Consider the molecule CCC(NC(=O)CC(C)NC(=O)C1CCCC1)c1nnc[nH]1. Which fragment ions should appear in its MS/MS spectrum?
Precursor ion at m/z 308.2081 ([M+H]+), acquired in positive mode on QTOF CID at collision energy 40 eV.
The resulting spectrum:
- large, over 30%: 110.072	86.060	69.070
- medium, 5 to 30%: 127.098	114.092	97.065	140.107	69.033	156.139	169.109	82.040
- small, up to 5%: 182.118	98.097	96.081
CCS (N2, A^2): 176.8
